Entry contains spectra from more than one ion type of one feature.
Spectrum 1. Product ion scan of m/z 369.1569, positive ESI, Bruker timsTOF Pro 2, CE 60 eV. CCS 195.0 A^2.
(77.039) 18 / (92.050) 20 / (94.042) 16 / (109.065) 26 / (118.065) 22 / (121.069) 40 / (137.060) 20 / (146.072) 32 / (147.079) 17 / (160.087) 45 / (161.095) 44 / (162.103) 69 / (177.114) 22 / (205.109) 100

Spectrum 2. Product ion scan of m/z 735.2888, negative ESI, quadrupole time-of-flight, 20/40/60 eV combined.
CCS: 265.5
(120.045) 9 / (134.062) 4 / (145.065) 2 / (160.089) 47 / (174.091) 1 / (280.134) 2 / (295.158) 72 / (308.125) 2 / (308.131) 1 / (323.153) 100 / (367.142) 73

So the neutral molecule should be 368.1496 from 369.1569 as [M+H]+; 368.1480 from 735.2888 as [2M-H]-.
Based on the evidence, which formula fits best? C19H20N4O4. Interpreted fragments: from the [M+H]+ precursor, 205.109 C10H13N4O+, 162.103 C9H12N3+, 160.087 C9H10N3+, 146.072 C8H8N3+, 109.065 C7H9O+. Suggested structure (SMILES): COc1ccc(C(NC(=O)c2cc(C)nc3c2c(C)nn3C)C(=O)O)cc1.
